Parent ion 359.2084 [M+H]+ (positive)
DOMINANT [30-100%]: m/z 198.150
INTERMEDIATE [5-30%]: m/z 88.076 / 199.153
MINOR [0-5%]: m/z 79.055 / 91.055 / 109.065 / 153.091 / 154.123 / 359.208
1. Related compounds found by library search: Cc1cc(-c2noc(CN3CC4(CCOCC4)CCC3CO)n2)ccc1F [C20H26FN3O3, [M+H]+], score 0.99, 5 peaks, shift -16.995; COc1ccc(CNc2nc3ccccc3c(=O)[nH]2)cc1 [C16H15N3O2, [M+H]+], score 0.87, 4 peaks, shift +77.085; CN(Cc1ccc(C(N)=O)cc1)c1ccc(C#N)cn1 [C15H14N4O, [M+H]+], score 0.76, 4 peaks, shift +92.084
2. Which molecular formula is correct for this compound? C19H26N4O3
3. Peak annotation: 198.150 C11H20NO2+, 88.076 C4H10NO+
4. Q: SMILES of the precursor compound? Cc1ccnc(-c2noc(CN3CC4(CCOCC4)CCC3CO)n2)c1
5. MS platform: Bruker timsTOF Pro 2
6. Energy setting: stepped 20/40/60 eV
7. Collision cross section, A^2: 184.9
